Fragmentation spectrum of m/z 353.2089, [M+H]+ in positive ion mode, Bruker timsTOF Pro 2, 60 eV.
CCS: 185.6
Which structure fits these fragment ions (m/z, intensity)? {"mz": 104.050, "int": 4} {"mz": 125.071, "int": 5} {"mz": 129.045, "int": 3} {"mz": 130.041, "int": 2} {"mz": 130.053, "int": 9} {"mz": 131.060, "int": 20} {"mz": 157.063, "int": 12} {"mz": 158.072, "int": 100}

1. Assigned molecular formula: C19H24N6O
2. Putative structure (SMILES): CCN1CCOC(CNc2ccnc3ccncc23)C1c1ccnn1C
